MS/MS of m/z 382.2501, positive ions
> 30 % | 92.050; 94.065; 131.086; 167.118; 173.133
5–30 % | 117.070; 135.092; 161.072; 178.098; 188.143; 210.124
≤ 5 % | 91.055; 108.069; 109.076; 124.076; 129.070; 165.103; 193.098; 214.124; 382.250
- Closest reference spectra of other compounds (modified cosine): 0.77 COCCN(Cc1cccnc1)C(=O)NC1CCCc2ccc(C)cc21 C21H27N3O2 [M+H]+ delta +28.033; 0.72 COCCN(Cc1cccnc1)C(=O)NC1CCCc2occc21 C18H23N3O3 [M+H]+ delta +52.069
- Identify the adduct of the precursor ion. [M+H]+
- Enter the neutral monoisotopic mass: 381.2416
- Proposed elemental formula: C23H31N3O2
- Structural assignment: COCCN(Cc1cccnc1)C(=O)NC1CCCc2ccc(C(C)C)cc21
- Instrument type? Bruker timsTOF Pro 2
- Collision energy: 40 eV
- Collision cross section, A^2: 193.3
